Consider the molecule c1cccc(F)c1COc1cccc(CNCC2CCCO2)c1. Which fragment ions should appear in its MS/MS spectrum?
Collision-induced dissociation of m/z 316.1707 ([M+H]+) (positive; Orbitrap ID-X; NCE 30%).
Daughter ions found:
peak_mz;rel. int. (%);annotation
215.0867;100;C14H12FO+
123.0437;38;
316.1691;12;C19H23FNO2+
206.1177;9;C12H16NO2+
109.0446;9;C7H6F+
187.0916;8;C13H12F+
159.0601;5;
260.1008;5;
100.0752;3;C5H10NO+
131.0488;3;C9H7O+
195.0808;2;C14H11O+
197.0767;2;C14H10F+
